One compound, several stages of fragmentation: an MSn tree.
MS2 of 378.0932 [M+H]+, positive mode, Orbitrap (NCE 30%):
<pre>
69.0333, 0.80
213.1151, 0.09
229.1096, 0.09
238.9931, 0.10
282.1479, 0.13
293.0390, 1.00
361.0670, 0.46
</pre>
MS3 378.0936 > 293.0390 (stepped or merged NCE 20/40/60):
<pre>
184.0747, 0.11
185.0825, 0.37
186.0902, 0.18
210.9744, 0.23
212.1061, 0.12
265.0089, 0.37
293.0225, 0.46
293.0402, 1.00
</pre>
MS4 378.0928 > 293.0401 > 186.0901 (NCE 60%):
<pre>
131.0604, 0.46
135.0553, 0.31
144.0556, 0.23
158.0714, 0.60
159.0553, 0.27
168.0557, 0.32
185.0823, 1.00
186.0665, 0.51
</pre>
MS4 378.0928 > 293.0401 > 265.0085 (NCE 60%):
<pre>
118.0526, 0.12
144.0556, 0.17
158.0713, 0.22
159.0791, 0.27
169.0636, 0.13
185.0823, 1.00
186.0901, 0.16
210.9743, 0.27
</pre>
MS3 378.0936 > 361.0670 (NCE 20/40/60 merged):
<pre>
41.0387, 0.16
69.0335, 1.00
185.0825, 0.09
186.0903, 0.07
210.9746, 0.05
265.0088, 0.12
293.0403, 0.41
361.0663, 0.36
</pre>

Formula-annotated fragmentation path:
C16H21BrN5O+ -(C4H7NO)-> C12H14BrN4+ -(C2H4Br)-> C10H10N4+
C16H21BrN5O+ -(C4H7NO)-> C12H14BrN4+ -(C2H4)-> C10H10BrN4+
C16H21BrN5O+ -(H3N)-> C16H18BrN4O+
FORMULA: C16H20BrN5O
SMILES: NC1CCCN(c2c(Br)cnc3[nH]cc(NC(=O)C4CC4)c23)C1
